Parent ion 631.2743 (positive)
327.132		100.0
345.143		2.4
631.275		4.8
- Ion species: [2M+Na]+
- What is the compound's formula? C16H20N2O4
- Label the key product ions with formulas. 327.132 C16H20N2NaO4+
- MS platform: Bruker timsTOF Pro 2
- Which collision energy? 20 eV
- Collision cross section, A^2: 254.0
